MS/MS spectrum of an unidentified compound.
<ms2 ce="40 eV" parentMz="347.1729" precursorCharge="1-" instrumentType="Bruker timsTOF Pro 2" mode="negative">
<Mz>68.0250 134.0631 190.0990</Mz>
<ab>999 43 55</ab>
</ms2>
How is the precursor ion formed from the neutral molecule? [M+HCOO]-
Exact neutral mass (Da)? 302.1743
Best-matching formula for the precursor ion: C17H23N4O4-
What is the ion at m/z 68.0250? C2H2N3-
What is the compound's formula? C16H22N4O2
Anyone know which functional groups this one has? amide, benzene ring
Identify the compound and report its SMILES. CC(C)Oc1cccc(C(C)NC(=O)CCn2cncn2)c1
